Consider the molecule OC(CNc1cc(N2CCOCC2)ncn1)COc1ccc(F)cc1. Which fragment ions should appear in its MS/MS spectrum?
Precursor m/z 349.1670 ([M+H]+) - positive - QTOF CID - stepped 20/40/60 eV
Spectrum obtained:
122.0716 [0.02][C6H8N3+] 123.0701 [0.03] 136.0874 [0.07][C7H10N3+] 137.0711 [0.03][C7H9N2O+] 149.0827 [0.11][C7H9N4+] 151.0582 [0.02] 163.0987 [0.18] 175.0979 [0.03][C9H11N4+] 179.0982 [0.02] 181.1089 [0.03][C8H13N4O+] 189.1136 [0.03][C10H13N4+] 192.1137 [0.04][C10H14N3O+] 193.1089 [0.21][C9H13N4O+] 205.1089 [0.11][C10H13N4O+] 219.1243 [0.09][C11H15N4O+] 221.1399 [0.16][C11H17N4O+] 237.1348 [0.08][C11H17N4O2+] 349.1677 [1.00][C17H22FN4O3+]
CCS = 189.0
